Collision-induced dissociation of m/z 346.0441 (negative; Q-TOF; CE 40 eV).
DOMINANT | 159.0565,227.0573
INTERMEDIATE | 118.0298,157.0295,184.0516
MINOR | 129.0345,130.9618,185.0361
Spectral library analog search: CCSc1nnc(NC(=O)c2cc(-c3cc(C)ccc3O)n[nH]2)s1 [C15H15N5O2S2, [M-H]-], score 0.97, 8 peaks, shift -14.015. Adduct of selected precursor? [M-H]-. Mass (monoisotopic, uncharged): 347.0511. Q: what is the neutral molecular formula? C14H13N5O2S2. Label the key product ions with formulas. 184.0516 C10H6N3O-; 159.0565 C9H7N2O-. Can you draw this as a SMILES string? C(=O)(Nc1nnc(SCC)s1)c1cc(-c2ccccc2O)n[nH]1.
